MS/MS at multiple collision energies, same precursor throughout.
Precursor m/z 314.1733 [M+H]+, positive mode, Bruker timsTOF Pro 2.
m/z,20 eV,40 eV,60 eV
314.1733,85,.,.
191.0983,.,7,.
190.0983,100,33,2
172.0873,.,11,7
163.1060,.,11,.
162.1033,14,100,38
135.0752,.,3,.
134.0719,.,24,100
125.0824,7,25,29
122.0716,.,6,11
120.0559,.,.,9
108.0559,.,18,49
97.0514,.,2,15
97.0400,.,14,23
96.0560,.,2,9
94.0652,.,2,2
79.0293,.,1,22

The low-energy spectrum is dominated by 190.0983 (C10H12N3O+), the high-energy spectrum by 134.0719 (C7H8N3+).
FRAGMENTS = 190.0983 C10H12N3O+, 172.0873 C10H10N3+, 162.1033 C9H12N3+, 134.0719 C7H8N3+, 125.0824 C5H9N4+, 122.0716 C6H8N3+, 108.0559 C5H6N3+, 97.0514 C3H5N4+
FORMULA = C15H19N7O
SMILES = O=C(C1CCCN(c2ncccn2)C1)N1CCCn2ncnc21
NAME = 2-(3-{4H,5H,6H,7H-[1,2,4]triazolo[1,5-a]pyrimidine-4-carbonyl}piperidin-1-yl)pyrimidine
